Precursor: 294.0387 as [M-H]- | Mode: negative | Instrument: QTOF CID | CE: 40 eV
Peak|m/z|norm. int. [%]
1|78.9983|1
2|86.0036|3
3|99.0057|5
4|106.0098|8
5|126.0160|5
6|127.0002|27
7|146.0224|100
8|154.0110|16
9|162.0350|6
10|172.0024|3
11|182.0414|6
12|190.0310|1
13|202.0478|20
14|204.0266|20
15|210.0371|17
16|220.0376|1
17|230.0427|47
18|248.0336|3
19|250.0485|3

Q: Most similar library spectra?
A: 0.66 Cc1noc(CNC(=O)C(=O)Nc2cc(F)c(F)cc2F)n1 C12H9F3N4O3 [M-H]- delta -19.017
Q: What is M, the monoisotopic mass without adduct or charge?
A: 295.0456
Q: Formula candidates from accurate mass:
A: C14H8F3NO3 (+1.2 ppm), C11H10ClN5O3 (-4.2 ppm), C14H14ClNO2S (+8.8 ppm), C12H7F6NO (+9.5 ppm); 59 CHNOPSFCl formulas within 10 ppm
Q: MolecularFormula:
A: C14H8F3NO3
Q: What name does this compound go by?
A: 3-[(2,4,5-trifluorophenyl)carbamoyl]benzoic acid
Q: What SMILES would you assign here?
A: O=C(O)c1cccc(C(=O)Nc2cc(F)c(F)cc2F)c1
